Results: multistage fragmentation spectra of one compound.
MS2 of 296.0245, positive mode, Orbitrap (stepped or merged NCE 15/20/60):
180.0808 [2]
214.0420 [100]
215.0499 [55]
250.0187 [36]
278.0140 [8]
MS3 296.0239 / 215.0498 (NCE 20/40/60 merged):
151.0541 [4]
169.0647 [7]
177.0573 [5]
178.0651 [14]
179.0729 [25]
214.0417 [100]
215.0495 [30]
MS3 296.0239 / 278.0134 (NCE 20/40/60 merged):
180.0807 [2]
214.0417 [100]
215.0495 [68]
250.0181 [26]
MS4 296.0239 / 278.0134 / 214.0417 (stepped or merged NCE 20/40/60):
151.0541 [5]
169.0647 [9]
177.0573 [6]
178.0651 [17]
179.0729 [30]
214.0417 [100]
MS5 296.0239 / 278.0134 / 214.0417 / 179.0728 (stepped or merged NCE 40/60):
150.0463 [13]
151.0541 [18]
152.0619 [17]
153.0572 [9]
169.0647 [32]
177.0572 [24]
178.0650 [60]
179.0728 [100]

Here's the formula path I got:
C14H12Cl2NO2+, minus CH2ClO2 gives C13H10ClN+
C14H12Cl2NO2+, minus H2O gives C14H10Cl2NO+, minus CHClO gives C13H9ClN+, minus Cl gives C13H9N+
1. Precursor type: [M+H]+
2. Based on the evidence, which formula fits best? C14H11Cl2NO2
3. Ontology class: Halobenzenes
4. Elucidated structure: O=C(O)Cc1ccccc1Nc1c(Cl)cccc1Cl
5. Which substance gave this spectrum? diclofenac
